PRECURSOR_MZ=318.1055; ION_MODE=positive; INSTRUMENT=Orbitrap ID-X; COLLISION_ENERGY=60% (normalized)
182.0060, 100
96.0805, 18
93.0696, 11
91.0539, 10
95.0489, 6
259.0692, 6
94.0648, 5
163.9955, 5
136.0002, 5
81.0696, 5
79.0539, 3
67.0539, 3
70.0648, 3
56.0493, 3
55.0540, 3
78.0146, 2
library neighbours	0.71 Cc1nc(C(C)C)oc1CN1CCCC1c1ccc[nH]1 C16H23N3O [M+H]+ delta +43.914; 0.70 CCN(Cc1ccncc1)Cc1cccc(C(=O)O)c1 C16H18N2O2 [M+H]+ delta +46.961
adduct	[M+H]+
candidate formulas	C12H25Cl2NO2S (-0.3 ppm), C11H25ClNO3PS (+0.3 ppm), C13H14F3N3O3 (-1.6 ppm), C11H14ClF2N7 (+4.7 ppm); 27 CHNOPSFCl formulas within 5 ppm
formula	C13H14F3N3O3
smiles	O=C1CCC2CN(C(=O)c3coc(C(F)(F)F)n3)CCC2N1
